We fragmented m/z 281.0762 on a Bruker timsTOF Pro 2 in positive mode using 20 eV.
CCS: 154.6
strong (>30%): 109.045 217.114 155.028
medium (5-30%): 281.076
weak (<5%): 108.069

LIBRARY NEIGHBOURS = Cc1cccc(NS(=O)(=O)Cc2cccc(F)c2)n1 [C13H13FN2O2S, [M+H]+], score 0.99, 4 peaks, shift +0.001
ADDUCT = [M+H]+
NEUTRAL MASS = 280.0682
FORMULA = C13H13FN2O2S
DIAGNOSTIC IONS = 109.045 = fluorobenzyl
SMILES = Cc1cccnc1NS(=O)(=O)Cc1cccc(F)c1
